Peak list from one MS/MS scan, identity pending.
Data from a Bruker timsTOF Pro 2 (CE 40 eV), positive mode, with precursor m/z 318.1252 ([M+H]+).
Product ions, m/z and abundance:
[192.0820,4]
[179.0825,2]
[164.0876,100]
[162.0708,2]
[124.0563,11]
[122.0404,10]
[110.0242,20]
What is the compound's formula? C16H16FN3O3
Total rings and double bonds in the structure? 10
Structure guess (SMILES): c1nc(C(=O)NC2CCCN(c3ccccc3F)C2=O)c(C)o1
